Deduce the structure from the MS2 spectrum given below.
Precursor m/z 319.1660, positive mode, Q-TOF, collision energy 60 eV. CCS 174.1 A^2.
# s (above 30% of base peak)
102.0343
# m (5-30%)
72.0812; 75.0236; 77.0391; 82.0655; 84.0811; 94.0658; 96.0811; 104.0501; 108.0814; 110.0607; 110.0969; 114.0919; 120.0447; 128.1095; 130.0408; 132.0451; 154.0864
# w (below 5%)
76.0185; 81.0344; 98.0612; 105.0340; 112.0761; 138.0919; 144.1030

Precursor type [M+H]+; M(neutral) = 319.1660 - 1.0073 = 318.1587 Da.
Exam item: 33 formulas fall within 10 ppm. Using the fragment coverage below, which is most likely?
C18H18N6 -1.8 ppm, 73%
C17H22N2O4 +2.4 ppm, 92%
C15H19FN6O -5.4 ppm, 94%
C17H23ClN4 -7.5 ppm, 81%
Fragment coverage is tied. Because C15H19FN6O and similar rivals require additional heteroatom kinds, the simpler C17H22N2O4 is chosen (+2.4 ppm; RDBE 8).
With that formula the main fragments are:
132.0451 C8H6NO+, loss of C9H17NO3
110.0607 C6H8NO+, loss of C11H15NO3
104.0501 C7H6N+, loss of C10H17NO4
102.0343 C7H4N+, loss of C10H19NO4
84.0811 C5H10N+, loss of C12H13NO4
82.0655 C5H8N+, loss of C12H15NO4
77.0391 C6H5+, loss of C11H18N2O4; phenyl
Annotated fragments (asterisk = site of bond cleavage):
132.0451 *COc1ccccc1C#N
110.0607 *C1CN(*)CC(C)(C)O1
104.0501 *c1ccccc1C#N
102.0343 *c1ccccc1C#N
Correct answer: COCC1CN(C(=O)COc2ccccc2C#N)CC(C)(C)O1 with formula C17H22N2O4
